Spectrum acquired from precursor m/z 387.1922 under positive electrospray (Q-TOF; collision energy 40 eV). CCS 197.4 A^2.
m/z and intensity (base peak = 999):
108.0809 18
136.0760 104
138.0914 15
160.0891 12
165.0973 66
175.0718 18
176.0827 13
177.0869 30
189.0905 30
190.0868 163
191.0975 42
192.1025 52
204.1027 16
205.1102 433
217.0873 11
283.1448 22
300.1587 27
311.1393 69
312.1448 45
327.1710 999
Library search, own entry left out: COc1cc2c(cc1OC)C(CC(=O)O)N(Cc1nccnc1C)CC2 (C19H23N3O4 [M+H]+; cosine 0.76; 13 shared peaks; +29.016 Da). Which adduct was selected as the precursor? [M+H]+. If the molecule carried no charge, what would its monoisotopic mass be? 386.1842. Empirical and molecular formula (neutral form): C21H26N2O5. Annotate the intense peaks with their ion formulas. 327.1710 C19H23N2O3+; 312.1448 C18H20N2O3+; 311.1393 C18H19N2O3+; 205.1102 C12H15NO2+; 192.1025 C11H14NO2+; 190.0868 C11H12NO2+; 136.0760 C8H10NO+. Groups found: carboxylic acid, methoxy, tertiary amine, benzene ring. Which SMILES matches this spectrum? COc1cc2c(cc1OC)C(CC(=O)O)N(Cc1noc3c1CCCC3)CC2.
